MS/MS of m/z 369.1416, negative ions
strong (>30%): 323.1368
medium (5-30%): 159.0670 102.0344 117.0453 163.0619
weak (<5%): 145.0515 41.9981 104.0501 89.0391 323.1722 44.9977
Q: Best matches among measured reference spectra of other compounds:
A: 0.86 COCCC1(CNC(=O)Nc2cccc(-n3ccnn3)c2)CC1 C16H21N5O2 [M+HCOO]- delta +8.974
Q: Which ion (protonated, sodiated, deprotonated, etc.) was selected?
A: [M+HCOO]-
Q: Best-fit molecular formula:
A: C15H16N8O
Q: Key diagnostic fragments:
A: 41.9981 = cyanate
Q: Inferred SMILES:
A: O=C(Cn1nnc(-c2ccccc2)n1)NC1CCc2ncnn2C1
Q: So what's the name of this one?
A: 2-(5-phenyl-2H-1,2,3,4-tetrazol-2-yl)-N-{5H,6H,7H,8H-[1,2,4]triazolo[1,5-a]pyridin-6-yl}acetamide
Q: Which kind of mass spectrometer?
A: Orbitrap ID-X
Q: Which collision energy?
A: NCE 15/20/60 merged
